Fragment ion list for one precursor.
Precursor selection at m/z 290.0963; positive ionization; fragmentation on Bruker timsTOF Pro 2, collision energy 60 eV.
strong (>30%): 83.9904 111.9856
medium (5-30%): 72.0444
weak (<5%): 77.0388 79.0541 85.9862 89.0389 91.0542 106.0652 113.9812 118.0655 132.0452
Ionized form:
[M+H]+
What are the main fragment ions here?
111.9856 C4H2NOS+; 89.0389 C7H5+; 83.9904 C3H2NS+; 77.0388 C6H5+; 72.0444 C3H6NO+
Molecular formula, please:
C14H15N3O2S
Sum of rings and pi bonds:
9
Functional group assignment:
amide; benzene ring; thiazole
Top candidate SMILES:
Cc1ccc(NC(=O)c2cscn2)cc1C(=O)N(C)C
